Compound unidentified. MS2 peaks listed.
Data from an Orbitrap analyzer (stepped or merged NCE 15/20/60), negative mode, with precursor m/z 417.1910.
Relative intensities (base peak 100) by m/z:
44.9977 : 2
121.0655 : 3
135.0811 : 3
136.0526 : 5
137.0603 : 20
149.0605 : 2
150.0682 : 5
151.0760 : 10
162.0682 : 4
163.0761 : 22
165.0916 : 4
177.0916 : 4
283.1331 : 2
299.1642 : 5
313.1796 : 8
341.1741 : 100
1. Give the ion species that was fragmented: [M+HCOO]-
2. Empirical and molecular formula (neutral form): C22H28O5
3. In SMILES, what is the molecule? CC1CC2C3CCC4=CC(=O)C=CC4(C)C3C(=O)CC2(C)C1(O)C(=O)CO
4. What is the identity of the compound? meprednisone
